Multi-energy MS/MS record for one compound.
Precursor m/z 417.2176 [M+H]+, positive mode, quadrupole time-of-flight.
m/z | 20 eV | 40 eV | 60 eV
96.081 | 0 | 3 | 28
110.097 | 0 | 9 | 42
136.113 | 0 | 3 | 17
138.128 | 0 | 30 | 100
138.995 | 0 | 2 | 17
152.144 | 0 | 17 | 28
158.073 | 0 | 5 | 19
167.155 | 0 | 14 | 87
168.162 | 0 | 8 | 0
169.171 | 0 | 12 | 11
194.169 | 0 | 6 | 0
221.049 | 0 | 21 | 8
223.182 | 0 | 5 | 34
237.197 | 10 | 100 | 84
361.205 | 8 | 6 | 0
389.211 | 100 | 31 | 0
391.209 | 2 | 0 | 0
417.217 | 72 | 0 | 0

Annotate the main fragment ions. 237.197 C14H25N2O+; 223.182 C13H23N2O+; 169.171 C10H21N2+; 167.155 C10H19N2+; 152.144 C10H18N+; 138.128 C9H16N+; 136.113 C9H14N+; 110.097 C7H12N+
What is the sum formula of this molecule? C21H29ClN6O
Predicted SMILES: C(CC)(C(=O)N1CCCC2(CCN(C)CC2)C1)n1nnc(-c2ccc(Cl)cc2)n1
